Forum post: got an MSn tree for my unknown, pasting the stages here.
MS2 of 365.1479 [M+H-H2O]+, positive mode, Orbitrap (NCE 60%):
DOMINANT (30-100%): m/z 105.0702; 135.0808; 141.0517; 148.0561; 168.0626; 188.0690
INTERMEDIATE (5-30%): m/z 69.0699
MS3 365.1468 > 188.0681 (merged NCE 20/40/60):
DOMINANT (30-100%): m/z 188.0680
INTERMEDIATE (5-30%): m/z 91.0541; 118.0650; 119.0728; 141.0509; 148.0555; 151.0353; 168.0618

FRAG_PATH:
C19H20F3N2O2+ -(C10H11NO2)-> C9H9F3N+
What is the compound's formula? C19H21F3N2O3. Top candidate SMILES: COc1ccc(CCNC(=O)NCC(O)c2ccc(C(F)(F)F)cc2)cc1.
